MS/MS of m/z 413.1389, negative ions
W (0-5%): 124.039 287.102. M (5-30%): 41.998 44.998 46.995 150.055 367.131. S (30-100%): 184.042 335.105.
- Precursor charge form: [M+HCOO]-
- Formula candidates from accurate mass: C17H24N2O5S (+0.3 ppm), C20H23F3OS (-4.0 ppm), C19H25ClO5 (+4.5 ppm), C10H21FN8O4S (+4.5 ppm), C16H29ClO5S (-4.7 ppm); 51 CHNOPSFCl formulas within 5 ppm
- Neutral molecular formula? C17H24N2O5S
- Main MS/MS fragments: 46.995 CH3S-; 44.998 CHO2-; 41.998 CNO-
- Groups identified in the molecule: ester, amide, methoxy, thioether, benzene ring
- Identify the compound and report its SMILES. c1(OC)cccc(C(=O)NCCC(=O)NC(CCSC)C(=O)OC)c1
- Which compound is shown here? methyl N-((3-methoxyphenyl)carbonyl)-beta-alanylmethioninate
- Instrument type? Orbitrap ID-X
- Which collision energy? NCE 15/20/60 merged
